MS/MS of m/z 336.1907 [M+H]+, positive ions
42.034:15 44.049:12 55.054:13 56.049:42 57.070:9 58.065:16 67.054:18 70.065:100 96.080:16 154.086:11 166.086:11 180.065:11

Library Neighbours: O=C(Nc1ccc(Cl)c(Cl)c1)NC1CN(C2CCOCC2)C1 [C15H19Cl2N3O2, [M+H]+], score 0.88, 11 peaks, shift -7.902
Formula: C17H25N3O4
Fragments: 70.065 C4H8N+; 67.054 C5H7+; 56.049 C3H6N+
Groups: methoxy; tertiary amine; urea; benzene ring
Smiles: COc1cc(NC(=O)NC2CN(C3CCOCC3)C2)cc(OC)c1
Instrument: Orbitrap ID-X
Collision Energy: NCE 60%
